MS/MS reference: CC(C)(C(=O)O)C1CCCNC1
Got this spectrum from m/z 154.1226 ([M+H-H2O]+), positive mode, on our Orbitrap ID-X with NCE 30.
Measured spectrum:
BIG PEAKS [> 30 %]: [44.049; 83.073; 126.128; 154.123]
MID-SIZE PEAKS [5–30 %]: [43.054; 84.081; 95.085; 111.080; 112.112; 137.096]
